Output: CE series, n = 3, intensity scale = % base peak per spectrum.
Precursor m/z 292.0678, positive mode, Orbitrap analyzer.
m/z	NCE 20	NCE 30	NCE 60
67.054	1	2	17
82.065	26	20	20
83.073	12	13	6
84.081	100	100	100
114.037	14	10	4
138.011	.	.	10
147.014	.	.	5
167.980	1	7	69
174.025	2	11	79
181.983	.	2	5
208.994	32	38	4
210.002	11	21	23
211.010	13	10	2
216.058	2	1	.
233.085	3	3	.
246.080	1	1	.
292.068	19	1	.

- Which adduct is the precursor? [M+H]+
- Peak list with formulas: 211.010 C9H8ClN2S+; 210.002 C9H7ClN2S+; 208.994 C9H6ClN2S+; 174.025 C9H6N2S+; 84.081 C5H10N+; 83.073 C5H9N+; 82.065 C5H8N+; 67.054 C5H7+
- Suggest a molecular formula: C14H14ClN3S
- Candidate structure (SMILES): Clc1ccc(-c2csc(NN=C3CCCC3)n2)cc1
- Exam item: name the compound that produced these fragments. CPTH2
